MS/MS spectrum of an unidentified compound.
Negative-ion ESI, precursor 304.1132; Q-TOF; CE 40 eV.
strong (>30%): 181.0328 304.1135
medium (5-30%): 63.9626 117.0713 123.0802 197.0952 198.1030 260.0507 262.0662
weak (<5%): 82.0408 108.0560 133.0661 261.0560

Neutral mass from [M-H]-: 304.1132 + 1.0073 = 305.1205 Da.
At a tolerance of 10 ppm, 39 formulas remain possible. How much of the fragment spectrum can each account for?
C13H13F2N7 +1.4 ppm, 97%
C15H19N3O2S +2.2 ppm, 98%
C15H16FN3O3 +9.5 ppm, 97%
The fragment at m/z 63.9626 argues against C13H13F2N7, since only C15H19N3O2S gives a fit, namely O2S-.
Record: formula C15H19N3O2S; mass accuracy +2.2 ppm; RDBE 8; chosen by fragment support.
Going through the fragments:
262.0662 C12H12N3O2S-, loss of propene (C3H6)
260.0507 C12H10N3O2S-, loss of C3H8
181.0328 C9H9O2S-, loss of C6H9N3
117.0713 C9H9-, loss of C6H9N3O2S
63.9626 O2S-, loss of C15H18N3
Rough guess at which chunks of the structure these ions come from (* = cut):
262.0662 *n1nccc1NS(=O)(=O)c1ccc2c(c1)CCC2
260.0507 *n1nccc1NS(=O)(=O)c1ccc2c(c1)CCC2
181.0328 *S(=O)(=O)c1ccc2c(c1)CCC2
117.0713 *c1ccc2c(c1)CCC2
The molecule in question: N-[1-(propan-2-yl)-1H-pyrazol-5-yl]-2,3-dihydro-1H-indene-5-sulfonamide (C15H19N3O2S), SMILES CC(C)n1nccc1NS(=O)(=O)c1ccc2c(c1)CCC2.
